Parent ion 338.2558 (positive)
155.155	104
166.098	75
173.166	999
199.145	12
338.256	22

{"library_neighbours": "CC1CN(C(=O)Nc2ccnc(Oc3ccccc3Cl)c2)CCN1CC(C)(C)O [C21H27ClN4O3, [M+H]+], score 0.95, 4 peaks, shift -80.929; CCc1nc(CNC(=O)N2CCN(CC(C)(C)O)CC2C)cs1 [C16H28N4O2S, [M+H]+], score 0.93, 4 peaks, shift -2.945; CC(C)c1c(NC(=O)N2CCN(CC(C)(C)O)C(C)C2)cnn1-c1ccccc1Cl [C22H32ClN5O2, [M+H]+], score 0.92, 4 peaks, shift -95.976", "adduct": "[M+H]+", "candidate_formulas": "C17H31N5O2 (+2.2 ppm), C15H36N3O3P (-2.7 ppm), C12H32ClN9 (+4.8 ppm), C12H29F2N9 (-8.5 ppm); 10 CHNOPSFCl formulas within 10 ppm", "formula": "C17H31N5O2", "fragments": "173.166 C9H21N2O+; 166.098 C8H12N3O+; 155.155 C9H19N2+", "groups": "alcohol, tertiary amine, urea, piperazine, pyrazole", "smiles": "CCn1nc(C)c(NC(=O)N2CCN(CC(C)(C)O)CC2C)c1C", "name": "N-(1-ethyl-3,5-dimethyl-1H-pyrazol-4-yl)-4-(2-hydroxy-2-methylpropyl)-2-methylpiperazine-1-carboxamide", "instrument": "Bruker timsTOF Pro 2", "collision_energy": "20 eV", "ccs": "184.8"}
